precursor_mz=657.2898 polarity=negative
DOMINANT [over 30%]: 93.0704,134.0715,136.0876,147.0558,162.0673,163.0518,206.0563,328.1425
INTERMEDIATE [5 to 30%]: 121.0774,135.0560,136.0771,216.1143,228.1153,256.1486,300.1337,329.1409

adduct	[2M-H]-
formula	C16H19N5O3
precursor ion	C32H37N10O6-
fragments	206.0563 C9H8N3O3-; 163.0518 C8H7N2O2-; 162.0673 C8H8N3O-; 136.0876 C7H10N3-; 93.0704 C7H9-
groups	carboxylic acid; amide; pyrazole; alkyne
smiles	C#CCCC1(CCC(=O)NC2CCCn3nc(C(=O)O)cc32)N=N1
instrument	Bruker timsTOF Pro 2
collision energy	40 eV
ccs	260.4
